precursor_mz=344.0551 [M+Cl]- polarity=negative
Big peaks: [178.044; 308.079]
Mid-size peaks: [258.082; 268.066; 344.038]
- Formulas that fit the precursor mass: C13H13F2N5S (-0.9 ppm), C15H11N5O3 (-1.6 ppm), C14H15NO7 (+2.7 ppm), C12H20FNO3S2 (-3.8 ppm), C10H19F4NOS2 (+4.1 ppm); 26 CHNOPSFCl formulas within 5 ppm
- Which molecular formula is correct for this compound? C13H13F2N5S
- Assign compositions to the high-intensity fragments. 308.079 C13H12F2N5S-, 258.082 C12H12N5S-, 178.044 C8H8N3S-
- Any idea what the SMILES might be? Cc1sc2ncnc(NCc3nccn3C(F)F)c2c1C
- MS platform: Orbitrap ID-X, MSn scans merged into one pseudo-MS2
- Which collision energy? merged NCE 15/20/40/60
